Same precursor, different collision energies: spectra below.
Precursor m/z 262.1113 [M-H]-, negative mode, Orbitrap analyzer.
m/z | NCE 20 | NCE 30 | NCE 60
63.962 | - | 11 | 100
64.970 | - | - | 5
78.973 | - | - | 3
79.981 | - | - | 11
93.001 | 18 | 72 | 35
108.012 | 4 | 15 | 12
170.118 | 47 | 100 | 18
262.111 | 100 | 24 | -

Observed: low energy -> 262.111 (C11H20NO4S-) base peak; high energy -> 63.962 (O2S-) base peak.
fragments	170.118 C9H16NO2-, 108.012 C2H6NO2S-, 93.001 C2H5O2S-, 79.981 H2NO2S-, 63.962 O2S-
formula	C11H21NO4S
smiles	CCS(=O)(=O)NC(CC1CCCCC1)C(=O)O
